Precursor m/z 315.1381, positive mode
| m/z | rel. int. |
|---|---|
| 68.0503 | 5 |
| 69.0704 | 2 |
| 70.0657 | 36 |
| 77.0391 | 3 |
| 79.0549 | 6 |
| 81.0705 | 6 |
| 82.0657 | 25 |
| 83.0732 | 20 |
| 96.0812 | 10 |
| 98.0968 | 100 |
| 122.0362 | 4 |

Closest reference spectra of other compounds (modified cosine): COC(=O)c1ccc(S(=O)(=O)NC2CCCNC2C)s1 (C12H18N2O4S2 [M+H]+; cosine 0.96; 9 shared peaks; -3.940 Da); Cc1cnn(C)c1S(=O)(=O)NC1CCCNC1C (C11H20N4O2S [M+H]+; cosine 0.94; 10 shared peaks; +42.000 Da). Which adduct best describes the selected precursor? [M+H]+. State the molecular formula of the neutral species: C14H22N2O4S. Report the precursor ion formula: C14H23N2O4S+. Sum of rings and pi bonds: 5. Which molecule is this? 3,5-dimethoxy-N-(2-methylpiperidin-3-yl)benzene-1-sulfonamide. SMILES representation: COc1cc(OC)cc(S(=O)(=O)NC2CCCNC2C)c1. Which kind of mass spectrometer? Bruker timsTOF Pro 2. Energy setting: 60 eV. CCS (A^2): 175.9.
